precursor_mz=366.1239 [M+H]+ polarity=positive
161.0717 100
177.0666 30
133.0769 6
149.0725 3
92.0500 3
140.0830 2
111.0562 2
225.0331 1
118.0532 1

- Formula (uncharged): C15H19N5O4S
- Calculated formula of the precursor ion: C15H20N5O4S+
- Major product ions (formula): 161.0717 C9H9N2O+, 149.0725 C8H9N2O+, 133.0769 C8H9N2+
- Give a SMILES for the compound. Cn1c(=O)n(C)c2cc(S(=O)(=O)N3CCN4C(=O)NCC4C3)ccc21
- Instrument: Bruker timsTOF Pro 2
- Energy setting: 40 eV
- Collision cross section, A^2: 185.6
